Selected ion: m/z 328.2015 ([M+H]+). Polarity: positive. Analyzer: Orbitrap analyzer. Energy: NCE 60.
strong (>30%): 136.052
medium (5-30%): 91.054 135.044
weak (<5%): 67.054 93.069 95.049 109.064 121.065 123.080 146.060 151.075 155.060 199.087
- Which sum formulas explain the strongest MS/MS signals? 199.087 C12H11N2O+, 151.075 C9H11O2+, 146.060 C9H8NO+, 135.044 C8H7O2+, 91.054 C7H7+
- Peak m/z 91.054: C7H7+
- If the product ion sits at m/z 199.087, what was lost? C7H15NO
- Which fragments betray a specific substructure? 91.054 = benzyl/tropylium
- Give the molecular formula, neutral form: C19H25N3O2
- Structural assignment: COc1cccc(CN2CCN(Cc3cccnc3)CC2)c1OC
